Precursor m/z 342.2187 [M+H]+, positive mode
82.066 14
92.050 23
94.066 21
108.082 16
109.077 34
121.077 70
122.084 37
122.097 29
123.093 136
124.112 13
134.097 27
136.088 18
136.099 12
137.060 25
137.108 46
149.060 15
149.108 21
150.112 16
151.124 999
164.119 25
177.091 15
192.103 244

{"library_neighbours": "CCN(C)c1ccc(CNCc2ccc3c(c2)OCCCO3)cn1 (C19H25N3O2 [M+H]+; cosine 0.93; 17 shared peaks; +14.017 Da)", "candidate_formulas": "C15H30F3N3S (+0.5 ppm), C10H28FN9OS (-2.1 ppm), C20H27N3O2 (+3.2 ppm), C17H31N3O2S (-6.7 ppm), C13H24FN9O (+7.7 ppm); 27 CHNOPSFCl formulas within 10 ppm", "formula": "C20H27N3O2", "fragments": "192.103 C11H14NO2+, 151.124 C9H15N2+, 137.108 C8H13N2+, 123.093 C7H11N2+, 122.084 C7H10N2+, 121.077 C7H9N2+, 109.077 C6H9N2+", "rdbe": "9", "groups": "secondary amine; benzene ring; pyridine", "smiles": "CCC(NCc1ccc(N(C)CC)nc1)c1ccc2c(c1)OCCO2", "instrument": "Bruker timsTOF Pro 2", "collision_energy": "40 eV"}
